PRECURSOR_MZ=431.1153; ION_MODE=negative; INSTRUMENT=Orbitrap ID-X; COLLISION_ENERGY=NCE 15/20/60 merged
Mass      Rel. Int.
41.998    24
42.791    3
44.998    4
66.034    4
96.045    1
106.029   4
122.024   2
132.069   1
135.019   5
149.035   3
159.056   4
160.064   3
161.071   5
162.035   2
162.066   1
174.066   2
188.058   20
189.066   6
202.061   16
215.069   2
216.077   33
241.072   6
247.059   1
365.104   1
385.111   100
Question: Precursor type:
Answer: [M+HCOO]-
Question: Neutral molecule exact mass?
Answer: 386.1190
Question: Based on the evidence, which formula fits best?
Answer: C19H16F2N4O3
Question: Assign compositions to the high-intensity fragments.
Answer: 385.111 C19H15F2N4O3-, 216.077 C11H10N3O2-, 41.998 CNO-
Question: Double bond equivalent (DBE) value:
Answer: 13
Question: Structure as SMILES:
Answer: O=C(Cn1cc(-c2nc(C3CC3)no2)ccc1=O)NCc1ccc(F)cc1F
